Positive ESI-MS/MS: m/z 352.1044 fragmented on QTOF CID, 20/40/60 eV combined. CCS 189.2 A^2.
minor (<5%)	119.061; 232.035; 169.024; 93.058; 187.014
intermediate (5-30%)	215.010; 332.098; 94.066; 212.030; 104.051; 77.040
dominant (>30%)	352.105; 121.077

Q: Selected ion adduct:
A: [M+H]+
Q: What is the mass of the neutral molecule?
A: 351.0965
Q: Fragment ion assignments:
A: 332.098 C15H15FN5OS+, 215.010 C8H5F2N2OS+, 212.030 C8H7FN3OS+
Q: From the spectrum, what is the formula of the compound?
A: C15H15F2N5OS
Q: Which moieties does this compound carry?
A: amide, thiophene, imidazole, pyrazole
Q: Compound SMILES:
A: Cn1nc(C(F)F)c2cc(C(=O)NC3CCc4[nH]cnc4C3)sc21
